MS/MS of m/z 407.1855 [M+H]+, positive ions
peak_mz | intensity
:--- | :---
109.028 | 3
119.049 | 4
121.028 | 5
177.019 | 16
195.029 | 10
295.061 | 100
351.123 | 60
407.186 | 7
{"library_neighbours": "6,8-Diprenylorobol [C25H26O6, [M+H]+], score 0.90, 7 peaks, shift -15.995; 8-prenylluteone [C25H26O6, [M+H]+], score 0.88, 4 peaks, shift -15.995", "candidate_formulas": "C25H26O5 (+0.5 ppm), C18H26N6O3S (-1.2 ppm), C12H29Cl2FN8O2 (+1.9 ppm), C20H35ClO2S2 (+3.8 ppm), C15H33ClFN2O5P (-4.3 ppm); 67 CHNOPSFCl formulas within 5 ppm", "formula": "C25H26O5", "class": "Phenylpropanoids and polyketides > Isoflavonoids > Isoflavans", "np_class": "Shikimates and Phenylpropanoids; Isoflavonoids; Isoflavones", "smiles": "c12occ(-c3ccc(O)cc3)c(=O)c1c(O)c(CC=C(C)C)c(O)c2CC=C(C)C", "name": "6,8-diprenylgenistein", "main_family": "Fabaceae", "instrument": "Orbitrap ID-X", "collision_energy": "NCE 20/30/60 merged"}
